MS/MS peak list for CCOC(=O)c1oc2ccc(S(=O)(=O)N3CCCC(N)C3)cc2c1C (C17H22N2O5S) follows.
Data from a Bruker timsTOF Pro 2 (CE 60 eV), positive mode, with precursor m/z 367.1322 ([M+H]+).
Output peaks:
77.0401, 21 <C6H5+>
83.0139, 9
91.0554, 52
101.0396, 11 <C8H5+>
102.0475, 9 <C8H6+>
103.0554, 46 <C8H7+>
118.0426, 8
119.0499, 30
129.0346, 20 <C9H5O+>
131.0500, 46 <C9H7O+>
145.0293, 19 <C9H5O2+>
147.0450, 46 <C9H7O2+>
157.0294, 10 <C10H5O2+>
158.0369, 12 <C10H6O2+>
159.0447, 16 <C10H7O2+>
174.0322, 77
175.0397, 100 <C10H7O3+>
203.0551, 74
231.0776, 38
Ion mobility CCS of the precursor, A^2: 197.2
